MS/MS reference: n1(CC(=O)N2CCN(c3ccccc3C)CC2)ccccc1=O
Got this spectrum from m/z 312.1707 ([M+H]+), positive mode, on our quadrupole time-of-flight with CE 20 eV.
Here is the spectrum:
below 5% | 312.1697 [C18H22N3O2+]
5-30% | 108.0448 [C6H6NO+], 177.1395 [C11H17N2+]
above 30% of base peak | 136.0399 [C7H6NO2+]
